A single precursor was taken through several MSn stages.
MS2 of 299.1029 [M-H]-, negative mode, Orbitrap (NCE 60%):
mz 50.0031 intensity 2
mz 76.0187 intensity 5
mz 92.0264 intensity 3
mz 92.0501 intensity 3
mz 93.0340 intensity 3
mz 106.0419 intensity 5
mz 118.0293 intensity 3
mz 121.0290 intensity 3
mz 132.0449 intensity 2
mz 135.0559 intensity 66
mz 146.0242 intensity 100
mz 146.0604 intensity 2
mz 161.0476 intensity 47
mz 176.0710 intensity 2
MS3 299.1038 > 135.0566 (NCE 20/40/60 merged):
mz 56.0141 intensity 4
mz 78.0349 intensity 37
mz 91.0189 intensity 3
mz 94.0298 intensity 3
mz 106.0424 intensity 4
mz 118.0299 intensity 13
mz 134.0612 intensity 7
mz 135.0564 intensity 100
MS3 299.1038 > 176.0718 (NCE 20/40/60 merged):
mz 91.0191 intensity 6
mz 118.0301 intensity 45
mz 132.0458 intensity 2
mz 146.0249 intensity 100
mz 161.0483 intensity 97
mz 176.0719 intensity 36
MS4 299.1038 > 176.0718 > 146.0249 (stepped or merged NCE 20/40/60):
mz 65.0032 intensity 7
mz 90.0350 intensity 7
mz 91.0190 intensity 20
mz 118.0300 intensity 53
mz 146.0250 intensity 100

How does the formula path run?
C16H15N2O4- -(C9H8O3)-> C7H7N2O-
C16H15N2O4- -(C6H5NO2)-> C10H10NO2- -(C2H6)-> C8H4NO2-
Formula: C16H16N2O4
Smiles: c1(CN(C)C(=O)c2ccc(C(=O)O)cn2)cccc(OC)c1
